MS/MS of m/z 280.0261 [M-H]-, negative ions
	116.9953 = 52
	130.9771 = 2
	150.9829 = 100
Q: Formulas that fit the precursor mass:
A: C9H13Cl2N3O3 (-0.1 ppm), C10H10F3NO3S (+0.1 ppm), C12H8FNO6 (-0.7 ppm), C6H9F2N7S2 (+1.7 ppm), C5H14ClF2N5S2 (-4.8 ppm); 23 CHNOPSFCl formulas within 5 ppm
Q: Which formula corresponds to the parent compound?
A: C10H10F3NO3S
Q: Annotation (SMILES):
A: c1(C(=O)N(C)CCC(=O)O)ccsc1C(F)(F)F
Q: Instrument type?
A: Orbitrap ID-X
Q: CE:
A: NCE 60
